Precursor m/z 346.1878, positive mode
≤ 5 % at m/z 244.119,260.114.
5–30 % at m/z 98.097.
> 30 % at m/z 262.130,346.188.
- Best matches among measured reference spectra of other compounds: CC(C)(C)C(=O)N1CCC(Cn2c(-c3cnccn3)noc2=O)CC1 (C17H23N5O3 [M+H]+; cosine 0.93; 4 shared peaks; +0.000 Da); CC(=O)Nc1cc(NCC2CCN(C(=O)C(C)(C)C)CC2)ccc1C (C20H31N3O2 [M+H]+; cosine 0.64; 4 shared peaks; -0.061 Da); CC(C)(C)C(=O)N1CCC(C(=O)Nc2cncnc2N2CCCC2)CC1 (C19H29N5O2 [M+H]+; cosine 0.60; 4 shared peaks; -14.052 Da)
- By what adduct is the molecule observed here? [M+H]+
- What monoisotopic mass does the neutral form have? 345.1801
- Which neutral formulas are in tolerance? C17H23N5O3 (+1.3 ppm), C12H26F3N5OS (-1.4 ppm), C9H28ClN9OS (-6.0 ppm), C10H28FN7OS2 (+7.1 ppm), C11H28ClN5O5 (+7.6 ppm); 37 CHNOPSFCl formulas within 10 ppm
- Which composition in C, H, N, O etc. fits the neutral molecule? C17H23N5O3
- Structural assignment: CC(C)(C)C(=O)N1CCC(Cn2c(-c3ncccn3)noc2=O)CC1
- Instrument: Bruker timsTOF Pro 2
- CE: 20 eV
- CCS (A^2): 181.9
